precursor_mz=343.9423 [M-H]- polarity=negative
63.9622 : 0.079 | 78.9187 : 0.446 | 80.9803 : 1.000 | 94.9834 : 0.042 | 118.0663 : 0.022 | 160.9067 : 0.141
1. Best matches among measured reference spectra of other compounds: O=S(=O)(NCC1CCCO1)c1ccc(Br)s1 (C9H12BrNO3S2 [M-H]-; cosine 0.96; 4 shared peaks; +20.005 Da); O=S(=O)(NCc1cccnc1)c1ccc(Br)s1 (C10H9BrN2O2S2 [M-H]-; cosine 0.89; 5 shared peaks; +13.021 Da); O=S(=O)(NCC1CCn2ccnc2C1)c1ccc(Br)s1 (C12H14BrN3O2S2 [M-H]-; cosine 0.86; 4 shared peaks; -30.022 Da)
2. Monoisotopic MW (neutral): 344.9493
3. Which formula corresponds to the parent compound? C12H12BrNO2S2
4. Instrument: Orbitrap ID-X
5. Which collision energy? 60% (normalized)
